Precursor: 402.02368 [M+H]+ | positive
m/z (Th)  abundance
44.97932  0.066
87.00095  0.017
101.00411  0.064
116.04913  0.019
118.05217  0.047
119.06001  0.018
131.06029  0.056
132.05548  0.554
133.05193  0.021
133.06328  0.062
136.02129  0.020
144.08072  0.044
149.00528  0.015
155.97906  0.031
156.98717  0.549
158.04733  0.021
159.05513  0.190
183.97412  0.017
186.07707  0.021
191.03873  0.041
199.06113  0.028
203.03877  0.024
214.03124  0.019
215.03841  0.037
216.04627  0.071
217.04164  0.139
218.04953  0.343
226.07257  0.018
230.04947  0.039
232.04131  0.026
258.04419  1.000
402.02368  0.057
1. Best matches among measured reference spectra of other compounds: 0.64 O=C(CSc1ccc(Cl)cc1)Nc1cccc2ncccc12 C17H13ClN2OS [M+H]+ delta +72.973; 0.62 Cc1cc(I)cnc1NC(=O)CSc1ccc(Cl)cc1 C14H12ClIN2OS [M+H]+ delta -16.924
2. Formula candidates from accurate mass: C15H8N5O7P (+0.7 ppm), C17H12ClN5OS2 (-1.9 ppm), C24H10Cl2FN (-2.6 ppm); 111 CHNOPSFCl formulas within 5 ppm
3. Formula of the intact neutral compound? C17H12ClN5OS2
4. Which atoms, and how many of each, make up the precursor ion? C17H13ClN5OS2+
5. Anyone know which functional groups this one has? amide; thioether; benzene ring; aryl chloride
6. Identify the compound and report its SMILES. O=C(CSc1ccc(Cl)cc1)Nc1ccc(-c2nn3cnnc3s2)cc1
7. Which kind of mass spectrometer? Orbitrap ID-X
8. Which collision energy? NCE 45
